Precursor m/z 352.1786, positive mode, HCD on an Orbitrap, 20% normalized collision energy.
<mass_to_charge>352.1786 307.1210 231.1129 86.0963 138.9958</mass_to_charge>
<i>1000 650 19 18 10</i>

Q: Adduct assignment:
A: [M+H]+
Q: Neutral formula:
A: C18H26ClN3O2
Q: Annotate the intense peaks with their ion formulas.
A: 307.1210 C16H20ClN2O2+
Q: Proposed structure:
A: CN(C)CCCNC(=O)C1CCN(C(=O)c2ccccc2Cl)CC1
